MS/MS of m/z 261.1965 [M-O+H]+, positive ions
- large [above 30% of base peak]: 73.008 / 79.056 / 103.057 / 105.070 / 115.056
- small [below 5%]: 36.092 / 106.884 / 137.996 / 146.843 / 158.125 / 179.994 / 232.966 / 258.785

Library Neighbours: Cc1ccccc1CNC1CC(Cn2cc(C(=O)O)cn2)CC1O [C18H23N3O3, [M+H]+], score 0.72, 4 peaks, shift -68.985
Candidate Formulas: C16H24N2O2 (+1.3 ppm), C13H25FN2O3 (-2.8 ppm), C11H25ClN6 (+4.4 ppm); 7 CHNOPSFCl formulas within 10 ppm
Formula: C16H24N2O2
Smiles: CNC(=O)C1CN(CCCCc2ccccc2)CCO1
Instrument: Bruker timsTOF Pro 2
Collision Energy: 60 eV
Ccs: 162.7
